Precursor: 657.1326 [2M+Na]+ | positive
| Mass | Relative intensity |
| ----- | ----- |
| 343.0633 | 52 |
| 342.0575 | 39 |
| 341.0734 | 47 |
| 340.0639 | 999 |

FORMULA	C13H16FNO5S
INSTRUMENT	Bruker timsTOF Pro 2
COLLISION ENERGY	stepped 20/40/60 eV
CCS	240.2
